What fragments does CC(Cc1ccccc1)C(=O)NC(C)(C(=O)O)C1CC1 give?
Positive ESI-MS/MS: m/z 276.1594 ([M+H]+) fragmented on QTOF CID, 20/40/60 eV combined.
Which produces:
30-100%: m/z 91.0548 [C7H7+]
5-30%: m/z 119.0863 [C9H11+] 276.1602 [C16H22NO3+] 84.0813 [C5H10N+] 130.0870 [C6H12NO2+] 113.0601 [C6H9O2+] 230.1561 [C15H20NO+]
0-5%: m/z 164.1073 [C10H14NO+] 85.0656 [C5H9O+]
CCS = 160.0
